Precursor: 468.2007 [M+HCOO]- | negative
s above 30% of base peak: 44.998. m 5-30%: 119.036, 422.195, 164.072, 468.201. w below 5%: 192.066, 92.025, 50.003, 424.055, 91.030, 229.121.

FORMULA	C21H25N7O3
SMILES	COc1ccc(CNC(=O)N2CC3CN(c4ccc5nncn5n4)CC3C2)cc1OC
INSTRUMENT	Orbitrap ID-X, MSn scans merged into one pseudo-MS2
COLLISION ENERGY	NCE 15/20/40/60 merged
